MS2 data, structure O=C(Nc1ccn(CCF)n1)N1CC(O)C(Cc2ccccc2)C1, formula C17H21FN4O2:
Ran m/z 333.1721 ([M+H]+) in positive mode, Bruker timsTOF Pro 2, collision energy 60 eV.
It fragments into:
68.0504 ... 20.4 = C4H6N+
82.0411 ... 3.8
91.0546 ... 100.0 = C7H7+
110.0354 ... 21.9 = C4H4N3O+
115.0548 ... 21.3
117.0708 ... 13.0
127.0549 ... 10.7
128.0625 ... 50.2 = C5H7FN3+
131.0865 ... 3.4
136.0511 ... 13.0 = C6H6N3O+
143.0860 ... 7.5 = C11H11+
156.0573 ... 11.8 = C6H7FN3O+
